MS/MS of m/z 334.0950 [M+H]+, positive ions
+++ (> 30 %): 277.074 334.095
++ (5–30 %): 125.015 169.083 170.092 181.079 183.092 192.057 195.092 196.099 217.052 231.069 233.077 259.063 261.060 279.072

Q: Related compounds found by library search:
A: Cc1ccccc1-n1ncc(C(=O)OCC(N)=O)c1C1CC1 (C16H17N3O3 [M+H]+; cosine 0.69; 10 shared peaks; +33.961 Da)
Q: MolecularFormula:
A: C16H16ClN3O3
Q: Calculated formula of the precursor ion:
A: C16H17ClN3O3+
Q: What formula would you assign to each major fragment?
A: 277.074 C14H14ClN2O2+, 259.063 C14H12ClN2O+, 231.069 C13H12ClN2+, 217.052 C12H10ClN2+, 195.092 C13H11N2+, 183.092 C12H11N2+, 125.015 C7H6Cl+
Q: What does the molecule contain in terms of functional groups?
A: ester, amide, benzene ring, pyrazole, aryl chloride
Q: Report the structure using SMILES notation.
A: Cc1ccc(-n2ncc(C(=O)OCC(N)=O)c2C2CC2)cc1Cl
Q: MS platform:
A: Bruker timsTOF Pro 2
Q: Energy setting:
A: stepped 20/40/60 eV
Q: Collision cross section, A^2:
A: 180.3
